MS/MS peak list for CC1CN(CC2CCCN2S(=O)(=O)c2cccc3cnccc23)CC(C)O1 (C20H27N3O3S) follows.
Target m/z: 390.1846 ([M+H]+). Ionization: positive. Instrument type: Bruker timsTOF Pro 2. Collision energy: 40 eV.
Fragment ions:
82.0654 6 C5H8N+
84.0812 6 C5H10N+
128.0501 100 C9H6N+
128.1076 16 C7H14NO+
129.1147 8 C7H15NO+
144.0451 20
156.0565 14
192.0121 88 C9H6NO2S+
221.0389 44
275.0855 31 C14H15N2O2S+
390.1848 21 C20H28N3O3S+
Ion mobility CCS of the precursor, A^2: 189.1
